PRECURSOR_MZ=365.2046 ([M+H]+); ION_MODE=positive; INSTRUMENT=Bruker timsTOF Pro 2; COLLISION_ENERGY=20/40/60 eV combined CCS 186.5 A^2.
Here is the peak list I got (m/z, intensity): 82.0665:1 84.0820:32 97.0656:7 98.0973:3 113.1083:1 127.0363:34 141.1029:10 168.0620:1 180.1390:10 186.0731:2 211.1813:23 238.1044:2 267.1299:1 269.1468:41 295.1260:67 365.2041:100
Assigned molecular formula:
C20H26F2N2O2
What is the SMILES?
CC(C(=O)N1CCCC(N(C)C(=O)Cc2ccc(F)c(F)c2)C1)C1CC1
What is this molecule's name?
N-[1-(2-cyclopropylpropanoyl)piperidin-3-yl]-2-(3,4-difluorophenyl)-N-methylacetamide
